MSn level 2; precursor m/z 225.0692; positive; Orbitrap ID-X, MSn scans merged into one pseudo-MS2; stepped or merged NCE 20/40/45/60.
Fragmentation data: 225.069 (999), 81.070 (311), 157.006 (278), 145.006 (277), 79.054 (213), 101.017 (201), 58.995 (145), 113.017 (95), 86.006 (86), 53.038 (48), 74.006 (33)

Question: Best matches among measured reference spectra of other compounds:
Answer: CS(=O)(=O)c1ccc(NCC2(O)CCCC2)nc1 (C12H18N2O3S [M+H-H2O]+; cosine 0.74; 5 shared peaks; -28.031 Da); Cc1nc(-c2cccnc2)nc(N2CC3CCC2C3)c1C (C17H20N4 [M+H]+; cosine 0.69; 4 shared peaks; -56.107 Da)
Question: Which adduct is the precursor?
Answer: [M+H]+
Question: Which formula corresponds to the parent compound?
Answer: C10H12N2O2S
Question: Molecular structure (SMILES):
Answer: O=C(O)c1cnc(N2CC3CCC2C3)s1
